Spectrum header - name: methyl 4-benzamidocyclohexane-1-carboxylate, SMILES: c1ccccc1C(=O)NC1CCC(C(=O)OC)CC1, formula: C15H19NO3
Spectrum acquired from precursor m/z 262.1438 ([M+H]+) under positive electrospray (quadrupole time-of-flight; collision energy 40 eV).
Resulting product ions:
High [over 30%]: 81.0701 105.0342 77.0389 79.0545. Mid [5 to 30%]: 122.0609.
CCS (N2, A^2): 166.3
